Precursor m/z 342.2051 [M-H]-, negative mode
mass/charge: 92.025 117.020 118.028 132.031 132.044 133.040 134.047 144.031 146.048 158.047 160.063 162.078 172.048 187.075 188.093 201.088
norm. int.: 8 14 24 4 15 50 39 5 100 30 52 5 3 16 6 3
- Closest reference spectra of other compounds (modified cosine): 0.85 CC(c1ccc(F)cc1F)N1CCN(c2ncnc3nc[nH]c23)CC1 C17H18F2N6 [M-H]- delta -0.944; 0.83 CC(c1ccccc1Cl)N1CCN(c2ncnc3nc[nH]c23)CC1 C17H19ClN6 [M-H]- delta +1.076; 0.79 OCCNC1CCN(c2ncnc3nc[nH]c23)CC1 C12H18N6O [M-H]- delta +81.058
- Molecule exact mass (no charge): 343.2121
- Which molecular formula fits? C17H25N7O
- Structural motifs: amide; tertiary amine; piperidine; piperazine; imidazole; pyrimidine
- Structure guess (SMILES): CC1CCCCN1C(=O)CN1CCN(c2ncnc3nc[nH]c23)CC1
- Which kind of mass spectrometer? Bruker timsTOF Pro 2
- Collision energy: 60 eV
- Collision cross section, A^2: 191.0
